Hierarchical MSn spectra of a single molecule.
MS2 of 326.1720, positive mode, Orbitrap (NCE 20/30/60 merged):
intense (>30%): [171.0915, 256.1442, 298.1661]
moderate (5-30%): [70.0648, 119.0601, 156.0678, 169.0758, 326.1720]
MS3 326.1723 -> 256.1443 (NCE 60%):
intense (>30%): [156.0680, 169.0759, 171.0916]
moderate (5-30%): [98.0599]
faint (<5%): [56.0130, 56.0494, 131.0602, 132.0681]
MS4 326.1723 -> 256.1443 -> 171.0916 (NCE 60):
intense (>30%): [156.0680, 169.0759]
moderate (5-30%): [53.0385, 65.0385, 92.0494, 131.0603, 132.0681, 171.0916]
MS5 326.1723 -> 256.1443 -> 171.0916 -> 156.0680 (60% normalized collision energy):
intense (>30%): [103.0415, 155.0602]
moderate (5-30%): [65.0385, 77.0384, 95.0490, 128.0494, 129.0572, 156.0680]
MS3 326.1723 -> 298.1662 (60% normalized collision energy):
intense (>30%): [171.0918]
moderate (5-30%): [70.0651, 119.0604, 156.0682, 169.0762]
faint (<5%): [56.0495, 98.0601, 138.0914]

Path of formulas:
C16H20N7O+ -(CH2N4)-> C15H18N3O+ -(C4H7NO)-> C11H11N2+ -(CH3)-> C10H8N2+
C16H20N7O+ -(N2)-> C16H20N5O+
Adduct: [M+H]+
Formula: C16H19N7O
Smiles: C1(c2nc3ccccc3[nH]2)CCCN1C(=O)CCCn1cnnn1
